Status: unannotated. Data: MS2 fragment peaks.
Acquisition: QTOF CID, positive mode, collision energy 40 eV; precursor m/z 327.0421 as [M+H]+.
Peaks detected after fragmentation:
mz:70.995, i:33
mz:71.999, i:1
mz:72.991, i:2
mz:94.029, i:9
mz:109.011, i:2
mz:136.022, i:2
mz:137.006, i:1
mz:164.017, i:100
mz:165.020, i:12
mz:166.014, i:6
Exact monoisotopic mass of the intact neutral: 326.0337. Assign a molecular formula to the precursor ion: C14H10F3N2O2S+. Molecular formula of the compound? C14H9F3N2O2S. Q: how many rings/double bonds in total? 10. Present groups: pyridine, furan, thiazole, trifluoromethyl. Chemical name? 1-{[2-(furan-3-yl)-1,3-thiazol-4-yl]methyl}-5-(trifluoromethyl)-1,2-dihydropyridin-2-one. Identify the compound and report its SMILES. O=c1ccc(C(F)(F)F)cn1Cc1csc(-c2ccoc2)n1.
